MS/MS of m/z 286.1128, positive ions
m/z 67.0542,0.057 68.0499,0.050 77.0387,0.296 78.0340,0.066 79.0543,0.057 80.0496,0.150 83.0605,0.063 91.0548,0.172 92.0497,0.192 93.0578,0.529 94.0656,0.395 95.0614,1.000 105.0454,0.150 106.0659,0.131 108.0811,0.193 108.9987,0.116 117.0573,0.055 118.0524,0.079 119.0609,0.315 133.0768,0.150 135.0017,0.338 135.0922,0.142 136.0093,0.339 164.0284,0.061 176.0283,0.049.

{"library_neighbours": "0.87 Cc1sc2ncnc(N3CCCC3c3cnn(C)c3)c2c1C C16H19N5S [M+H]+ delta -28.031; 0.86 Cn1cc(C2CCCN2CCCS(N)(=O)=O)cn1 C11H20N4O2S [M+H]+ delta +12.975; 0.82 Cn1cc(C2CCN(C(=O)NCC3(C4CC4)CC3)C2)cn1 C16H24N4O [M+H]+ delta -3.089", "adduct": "[M+H]+", "neutral_mass": "285.1048", "candidate_formulas": "C14H15N5S (+2.5 ppm), C9H21FN3O2PS (-7.3 ppm), C10H21ClFN3OS (-7.9 ppm), C11H19N5S2 (-9.3 ppm); 26 CHNOPSFCl formulas within 10 ppm", "formula": "C14H15N5S", "smiles": "Cn1cc(C2CCCN2c2ncnc3sccc23)cn1", "instrument": "Bruker timsTOF Pro 2", "collision_energy": "60 eV", "ccs": "164.3"}
